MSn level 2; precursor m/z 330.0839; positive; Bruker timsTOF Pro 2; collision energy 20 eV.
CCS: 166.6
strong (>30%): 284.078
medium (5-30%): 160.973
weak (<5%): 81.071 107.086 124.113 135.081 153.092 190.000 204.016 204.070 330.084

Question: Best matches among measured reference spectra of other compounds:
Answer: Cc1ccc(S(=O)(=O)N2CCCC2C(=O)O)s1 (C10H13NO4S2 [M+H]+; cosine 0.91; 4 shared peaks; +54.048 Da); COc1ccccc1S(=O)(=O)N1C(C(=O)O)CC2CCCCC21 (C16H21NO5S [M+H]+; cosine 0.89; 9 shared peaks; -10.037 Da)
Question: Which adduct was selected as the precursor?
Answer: [M+H]+
Question: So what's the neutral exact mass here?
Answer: 329.0756
Question: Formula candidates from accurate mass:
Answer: C16H21Cl2NS (-1.7 ppm), C14H19NO4S2 (+3.3 ppm), C11H15N5O5S (-8.4 ppm), C17H13F2N3S (-9.7 ppm); 74 CHNOPSFCl formulas within 10 ppm
Question: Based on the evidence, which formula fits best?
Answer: C14H19NO4S2
Question: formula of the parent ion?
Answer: C14H20NO4S2+
Question: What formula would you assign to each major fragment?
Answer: 284.078 C13H18NO2S2+; 204.070 C8H14NO3S+; 160.973 C5H5O2S2+; 153.092 C9H13O2+; 135.081 C9H11O+
Question: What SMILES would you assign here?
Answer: Cc1csc(S(=O)(=O)N2C(C(=O)O)CC3CCCCC32)c1
Question: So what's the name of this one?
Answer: 1-[(4-methylthiophen-2-yl)sulfonyl]-octahydro-1H-indole-2-carboxylic acid
